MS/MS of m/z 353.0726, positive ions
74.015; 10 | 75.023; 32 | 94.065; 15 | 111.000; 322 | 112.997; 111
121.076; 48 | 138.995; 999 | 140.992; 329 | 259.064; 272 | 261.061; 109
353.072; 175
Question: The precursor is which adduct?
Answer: [M+H]+
Question: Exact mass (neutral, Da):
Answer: 352.0648
Question: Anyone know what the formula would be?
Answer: C16H17ClN2O3S
Question: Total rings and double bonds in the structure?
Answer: 9
Question: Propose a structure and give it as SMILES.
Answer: CCS(=O)(=O)Nc1ccc(NC(=O)c2ccc(Cl)cc2)cc1C
Question: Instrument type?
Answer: Bruker timsTOF Pro 2
Question: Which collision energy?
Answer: 20/40/60 eV combined
Question: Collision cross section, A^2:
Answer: 189.2
